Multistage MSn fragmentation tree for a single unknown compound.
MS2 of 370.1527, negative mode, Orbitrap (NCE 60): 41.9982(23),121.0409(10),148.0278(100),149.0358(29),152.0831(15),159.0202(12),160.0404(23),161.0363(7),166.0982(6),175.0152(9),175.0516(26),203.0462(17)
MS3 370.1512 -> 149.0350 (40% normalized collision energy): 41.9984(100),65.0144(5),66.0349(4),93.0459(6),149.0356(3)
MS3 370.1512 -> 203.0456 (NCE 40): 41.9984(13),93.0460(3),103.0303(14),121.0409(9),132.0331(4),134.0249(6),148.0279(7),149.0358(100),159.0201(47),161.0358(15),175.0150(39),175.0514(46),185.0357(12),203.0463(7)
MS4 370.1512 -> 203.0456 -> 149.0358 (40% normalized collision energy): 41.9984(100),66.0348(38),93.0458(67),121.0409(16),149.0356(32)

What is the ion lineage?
C18H20N5O4- -(C11H15N3O2)-> C7H5N2O2-
C18H20N5O4- -(C8H13N3O)-> C10H7N2O3- -(C3H2O)-> C7H5N2O2-
ADDUCT: [M-H]-
FORMULA: C18H21N5O4
SMILES: Cc1noc(C2CCN(C(=O)Nc3ccc4c(c3)NC(=O)C(C)O4)CC2)n1
